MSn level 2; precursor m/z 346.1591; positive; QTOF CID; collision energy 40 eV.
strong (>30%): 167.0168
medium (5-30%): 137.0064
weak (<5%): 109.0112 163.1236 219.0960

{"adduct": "[M+H]+", "neutral_mass": "345.1511", "precursor_ion": "C18H24N3O2S+", "fragments": "167.0168 C8H7O2S+; 163.1236 C10H15N2+; 137.0064 C7H5OS+", "formula": "C18H23N3O2S", "rdbe": "9", "groups": "amide; pyrrolidine; thiophene; pyrazole", "smiles": "Cc1nn(C)c(C)c1C1CCCN1C(=O)c1cc2c(s1)CCOC2"}
